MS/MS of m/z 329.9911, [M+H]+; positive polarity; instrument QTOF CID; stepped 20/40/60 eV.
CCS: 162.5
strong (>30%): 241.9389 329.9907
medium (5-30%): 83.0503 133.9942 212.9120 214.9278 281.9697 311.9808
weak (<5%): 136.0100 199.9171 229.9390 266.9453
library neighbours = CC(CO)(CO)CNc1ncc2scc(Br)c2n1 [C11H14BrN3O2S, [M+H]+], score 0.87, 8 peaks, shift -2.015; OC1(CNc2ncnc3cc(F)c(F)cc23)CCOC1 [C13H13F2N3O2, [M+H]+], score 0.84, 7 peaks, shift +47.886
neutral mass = 328.9834
formula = C11H12BrN3O2S
fragments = 311.9808 C11H11BrN3OS+; 241.9389 C7H5BrN3S+; 214.9278 C6H4BrN2S+; 212.9120 C6H2BrN2S+; 83.0503 C5H7O+
neutral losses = H2O (water) to 311.9808
smiles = OC1(CNc2ncc3scc(Br)c3n2)CCOC1
